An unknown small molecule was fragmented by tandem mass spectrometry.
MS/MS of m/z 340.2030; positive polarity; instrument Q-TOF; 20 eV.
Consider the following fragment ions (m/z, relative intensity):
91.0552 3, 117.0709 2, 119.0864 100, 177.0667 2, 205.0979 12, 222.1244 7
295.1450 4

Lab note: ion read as [M+H]+, so M = 340.2030 - 1.0073 = 339.1957 Da.
Taking C20H25N3O2 from the 27 candidates at 10 ppm (+3.1 ppm error, RDBE 10).
Peak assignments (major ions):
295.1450 C18H19N2O2+, loss of dimethylamine or ethylamine (C2H7N)
222.1244 C11H16N3O2+, loss of C9H10
205.0979 C11H13N2O2+, loss of C9H13N
119.0864 C9H11+, loss of C11H15N3O2
Best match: N(CC)C(=O)c1cccc(CNC(=O)NCc2ccc(CC)cc2)c1 [C20H25N3O2]
